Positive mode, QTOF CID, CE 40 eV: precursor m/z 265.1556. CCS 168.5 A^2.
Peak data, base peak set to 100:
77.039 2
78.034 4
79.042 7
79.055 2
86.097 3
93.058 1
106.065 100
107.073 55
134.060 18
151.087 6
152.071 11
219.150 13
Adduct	[M+H]+
Formula	C14H20N2O3
Name	(2S,3S)-3-methyl-2-[2-(pyridin-3-yl)propanamido]pentanoic acid
Smiles	CCC(C)C(NC(=O)C(C)c1cccnc1)C(=O)O
